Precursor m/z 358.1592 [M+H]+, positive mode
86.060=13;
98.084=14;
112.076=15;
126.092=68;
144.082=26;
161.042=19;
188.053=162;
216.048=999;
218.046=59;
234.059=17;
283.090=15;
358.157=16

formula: C19H23N3O2S
smiles: N1(C)CCOC2CN(C(=O)c3csc(-c4ccc(C)cc4C)n3)CC21
instrument: Bruker timsTOF Pro 2
collision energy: 40 eV
ccs: 181.4
